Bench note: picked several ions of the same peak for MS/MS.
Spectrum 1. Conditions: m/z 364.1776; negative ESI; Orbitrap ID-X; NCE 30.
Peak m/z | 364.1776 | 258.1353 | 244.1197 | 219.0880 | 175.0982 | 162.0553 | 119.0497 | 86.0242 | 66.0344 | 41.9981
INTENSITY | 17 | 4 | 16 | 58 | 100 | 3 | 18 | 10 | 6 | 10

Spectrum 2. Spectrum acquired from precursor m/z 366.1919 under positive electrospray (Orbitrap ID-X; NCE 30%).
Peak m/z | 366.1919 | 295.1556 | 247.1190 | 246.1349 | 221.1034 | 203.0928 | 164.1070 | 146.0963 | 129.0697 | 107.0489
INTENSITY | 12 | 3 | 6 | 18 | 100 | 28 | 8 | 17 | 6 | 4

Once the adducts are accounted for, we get 365.1849 from 364.1776 as [M-H]-, 365.1846 from 366.1919 as [M+H]+.
Provide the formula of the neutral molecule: C20H23N5O2
Annotate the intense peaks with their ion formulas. from the [M+H]+ precursor, 246.1349 C12H16N5O+, 203.0928 C10H11N4O+, 164.1070 C10H14NO+, 146.0963 C10H12N+, 129.0697 C10H9+
Structure, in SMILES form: Cc1nn(C)c(C)c1-c1cc(C(=O)N2CCOC(c3ccccc3)C2)[nH]n1
